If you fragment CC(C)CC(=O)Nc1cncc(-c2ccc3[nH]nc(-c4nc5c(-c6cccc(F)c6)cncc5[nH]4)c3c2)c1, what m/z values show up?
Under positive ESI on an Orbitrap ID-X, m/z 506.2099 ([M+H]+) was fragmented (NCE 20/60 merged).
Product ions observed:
57.0696 : 0.22, 91.0539 : 0.03, 181.0758 : 0.13, 366.1277 : 0.06, 377.1198 : 0.05, 378.1266 : 0.04, 393.1381 : 0.08, 394.1424 : 0.17, 395.1389 : 0.03, 421.1447 : 0.10, 422.1527 : 0.48, 462.1472 : 0.04, 478.2042 : 0.04, 506.2096 : 1.00
